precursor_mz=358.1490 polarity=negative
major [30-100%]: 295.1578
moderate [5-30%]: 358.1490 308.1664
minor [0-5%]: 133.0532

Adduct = [M-H]-
Formula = C20H25NO3S
Smiles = Cc1cc2c(o1)CC(C)(C)CC2NC(=O)c1cccc(CS(C)=O)c1
Instrument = Bruker timsTOF Pro 2
Collision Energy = 20 eV
Ccs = 197.8
